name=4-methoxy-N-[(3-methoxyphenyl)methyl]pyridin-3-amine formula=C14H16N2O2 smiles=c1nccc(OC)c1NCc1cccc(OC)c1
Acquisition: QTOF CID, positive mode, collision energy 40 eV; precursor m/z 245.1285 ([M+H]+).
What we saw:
- TALL (>30%): 79.0417 [C5H5N+],91.0547 [C7H7+],95.0371 [C5H5NO+],95.0607 [C5H7N2+],107.0370 [C6H5NO+],107.0496 [C7H7O+],121.0653 [C8H9O+],123.0558 [C6H7N2O+],136.0762 [C8H10NO+],229.0975 [C13H13N2O2+]
- MEDIUM (5-30%): 77.0385 [C6H5+],93.0451 [C5H5N2+],94.0529 [C5H6N2+],96.0445 [C5H6NO+],109.0651 [C7H9O+],215.0814 [C12H11N2O2+],245.1279 [C14H17N2O2+]
